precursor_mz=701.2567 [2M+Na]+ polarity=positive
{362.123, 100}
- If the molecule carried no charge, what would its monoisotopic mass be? 339.1331
- Deduce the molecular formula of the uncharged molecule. C17H17N5O3
- Top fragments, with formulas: 362.123 C17H17N5NaO3+
- Instrument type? Bruker timsTOF Pro 2
- Energy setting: 20 eV
- CCS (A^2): 251.6
